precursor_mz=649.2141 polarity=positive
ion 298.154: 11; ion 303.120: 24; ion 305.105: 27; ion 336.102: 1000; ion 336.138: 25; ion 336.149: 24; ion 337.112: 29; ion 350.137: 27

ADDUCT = [2M+Na]+
FORMULA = C15H17F2NO4
INSTRUMENT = Bruker timsTOF Pro 2
COLLISION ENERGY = 20 eV
CCS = 244.3
